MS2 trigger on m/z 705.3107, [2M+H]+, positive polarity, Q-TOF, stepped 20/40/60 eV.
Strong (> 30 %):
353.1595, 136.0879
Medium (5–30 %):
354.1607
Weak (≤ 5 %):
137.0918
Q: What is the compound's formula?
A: C17H19F3N4O
Q: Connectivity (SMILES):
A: CN(Cc1cccc(C(F)(F)F)c1)C(=O)C1NCCc2c1cnn2C
